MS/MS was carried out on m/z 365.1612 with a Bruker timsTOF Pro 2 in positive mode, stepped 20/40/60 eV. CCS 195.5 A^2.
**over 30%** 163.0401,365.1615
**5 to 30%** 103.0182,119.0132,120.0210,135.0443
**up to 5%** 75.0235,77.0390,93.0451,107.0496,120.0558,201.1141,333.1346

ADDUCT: [M+H]+
FORMULA: C20H20N4O3
SMILES: COC(=O)c1ccc(C(=O)N2CCC(c3nnc4ccccn34)CC2)cc1
